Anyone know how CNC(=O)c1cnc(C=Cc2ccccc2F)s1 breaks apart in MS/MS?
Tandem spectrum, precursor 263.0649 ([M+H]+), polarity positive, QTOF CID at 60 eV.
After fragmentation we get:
M/Z  Abundance %  assignment
75.0233  22.1  C6H3+
101.0393  79.9
115.0550  16.7
121.0453  15.2  C8H6F+
128.0504  100.0
133.0457  21.8
186.0378  34.2
191.0207  17.7
Ion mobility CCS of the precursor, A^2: 160.2
